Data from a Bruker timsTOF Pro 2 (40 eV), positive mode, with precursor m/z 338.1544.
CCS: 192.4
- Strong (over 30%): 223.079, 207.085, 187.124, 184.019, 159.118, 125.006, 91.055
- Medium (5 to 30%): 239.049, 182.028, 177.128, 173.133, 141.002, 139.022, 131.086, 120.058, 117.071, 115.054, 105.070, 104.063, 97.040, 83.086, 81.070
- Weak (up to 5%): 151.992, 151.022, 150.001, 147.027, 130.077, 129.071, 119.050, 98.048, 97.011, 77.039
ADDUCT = [M+NH4]+
NEUTRAL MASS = 320.1195
CANDIDATE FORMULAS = C16H18ClFN4 (+0.5 ppm), C10H19F3N2O6 (+3.3 ppm), C16H20N2O3S (+3.5 ppm); 57 CHNOPSFCl formulas within 10 ppm
FORMULA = C16H20N2O3S
FRAGMENTS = 159.118 C12H15+; 125.006 C6H5OS+; 91.055 C7H7+
SMILES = Cc1nonc1CS(=O)(=O)c1ccc(C2CCCCC2)cc1
